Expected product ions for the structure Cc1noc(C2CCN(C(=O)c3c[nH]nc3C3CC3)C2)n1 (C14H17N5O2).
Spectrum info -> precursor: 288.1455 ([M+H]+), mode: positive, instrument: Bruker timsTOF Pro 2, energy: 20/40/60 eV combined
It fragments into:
80.0498 29 C5H6N+
107.0608 30 C6H7N2+
108.0447 2 C6H6NO+
125.0713 3 C6H9N2O+
135.0559 100 C7H7N2O+
154.0979 16 C7H12N3O+
288.1456 6 C14H18N5O2+
CCS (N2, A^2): 167.3
